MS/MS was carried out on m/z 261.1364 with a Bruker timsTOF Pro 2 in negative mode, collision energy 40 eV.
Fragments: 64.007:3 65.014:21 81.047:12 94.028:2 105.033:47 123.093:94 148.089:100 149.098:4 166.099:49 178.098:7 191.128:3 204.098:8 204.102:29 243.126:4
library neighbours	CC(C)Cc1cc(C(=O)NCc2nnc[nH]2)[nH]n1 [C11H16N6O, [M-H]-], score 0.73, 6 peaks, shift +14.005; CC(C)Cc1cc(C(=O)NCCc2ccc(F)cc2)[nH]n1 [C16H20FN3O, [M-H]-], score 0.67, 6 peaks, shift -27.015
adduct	[M-H]-
neutral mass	262.1430
formula	C13H18N4O2
precursor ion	C13H17N4O2-
fragments	243.126 C13H15N4O-; 178.098 C9H12N3O-; 166.099 C8H12N3O-; 148.089 C8H10N3-; 123.093 C7H11N2-; 81.047 C4H5N2-; 65.014 C3HN2-
neutral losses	H2O (water) to 243.126
smiles	CC(C)Cc1cc(C(=O)NC(CC#C)C(N)=O)[nH]n1
